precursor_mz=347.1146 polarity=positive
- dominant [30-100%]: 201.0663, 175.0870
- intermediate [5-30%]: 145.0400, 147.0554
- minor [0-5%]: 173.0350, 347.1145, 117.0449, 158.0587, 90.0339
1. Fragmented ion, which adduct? [M+H]+
2. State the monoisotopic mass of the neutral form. 346.1066
3. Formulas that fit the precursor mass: C19H14N4O3 (+2.1 ppm), C13H21F3O5S (+3.3 ppm), C11H18F4N4O2S (-3.9 ppm), C10H19N8O2PS (-4.6 ppm), C9H15ClF4N8 (+8.4 ppm); 90 CHNOPSFCl formulas within 10 ppm
4. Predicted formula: C19H14N4O3
5. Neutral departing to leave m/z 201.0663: C8H6N2O
6. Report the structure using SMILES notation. Cc1cc(O)c2cc(NC(=O)c3n[nH]c(=O)c4ccccc34)ccc2n1
7. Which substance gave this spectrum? N-(4-hydroxy-2-methylquinolin-6-yl)-4-oxo-3,4-dihydrophthalazine-1-carboxamide
8. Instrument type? Bruker timsTOF Pro 2
9. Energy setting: 40 eV
10. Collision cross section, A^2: 187.3
